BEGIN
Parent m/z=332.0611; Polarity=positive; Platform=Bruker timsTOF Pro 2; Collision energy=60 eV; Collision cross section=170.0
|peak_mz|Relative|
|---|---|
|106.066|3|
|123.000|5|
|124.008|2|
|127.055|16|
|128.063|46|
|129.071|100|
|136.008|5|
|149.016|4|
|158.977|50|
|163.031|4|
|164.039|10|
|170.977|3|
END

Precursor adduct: [M+H-NH3]+. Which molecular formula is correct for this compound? C18H18Cl2N2O. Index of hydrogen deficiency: 10. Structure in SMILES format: NCc1ccc(NC(=O)C2(c3c(Cl)cccc3Cl)CCC2)cc1.
